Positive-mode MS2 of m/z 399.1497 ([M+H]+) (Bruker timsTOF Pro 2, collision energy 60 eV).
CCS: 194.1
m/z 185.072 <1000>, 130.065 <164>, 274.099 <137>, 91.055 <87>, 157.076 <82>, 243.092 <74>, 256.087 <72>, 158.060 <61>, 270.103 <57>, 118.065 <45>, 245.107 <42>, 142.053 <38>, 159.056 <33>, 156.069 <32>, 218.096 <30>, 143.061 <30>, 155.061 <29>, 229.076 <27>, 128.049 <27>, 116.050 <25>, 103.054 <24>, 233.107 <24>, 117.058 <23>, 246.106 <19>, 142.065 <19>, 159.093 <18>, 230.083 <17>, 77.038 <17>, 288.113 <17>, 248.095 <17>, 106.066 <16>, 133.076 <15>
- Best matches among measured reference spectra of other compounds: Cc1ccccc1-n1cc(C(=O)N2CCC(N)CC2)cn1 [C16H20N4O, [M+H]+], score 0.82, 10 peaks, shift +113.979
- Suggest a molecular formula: C20H22N4O3S
- Parent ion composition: C20H23N4O3S+
- Report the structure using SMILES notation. Cc1ccc(S(=O)(=O)N(C)C)cc1NC(=O)c1cnn(-c2ccccc2C)c1
